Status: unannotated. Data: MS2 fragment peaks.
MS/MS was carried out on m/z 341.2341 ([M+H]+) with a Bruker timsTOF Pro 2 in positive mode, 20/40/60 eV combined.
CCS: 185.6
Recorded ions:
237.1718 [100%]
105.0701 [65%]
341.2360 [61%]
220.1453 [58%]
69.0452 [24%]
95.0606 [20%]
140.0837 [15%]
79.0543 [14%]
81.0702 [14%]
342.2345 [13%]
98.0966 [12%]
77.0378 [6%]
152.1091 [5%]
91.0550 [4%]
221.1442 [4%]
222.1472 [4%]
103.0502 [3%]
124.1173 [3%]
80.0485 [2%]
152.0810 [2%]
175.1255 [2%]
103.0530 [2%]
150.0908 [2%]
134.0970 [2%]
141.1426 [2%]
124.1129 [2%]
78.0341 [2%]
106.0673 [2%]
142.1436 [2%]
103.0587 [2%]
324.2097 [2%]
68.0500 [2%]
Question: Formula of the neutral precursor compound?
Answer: C20H28N4O
Question: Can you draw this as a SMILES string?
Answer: CC(NC1(CNC(=O)C(C)n2ccnc2)CCCC1)c1ccccc1
Question: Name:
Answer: 2-(1H-imidazol-1-yl)-N-({1-[(1-phenylethyl)amino]cyclopentyl}methyl)propanamide
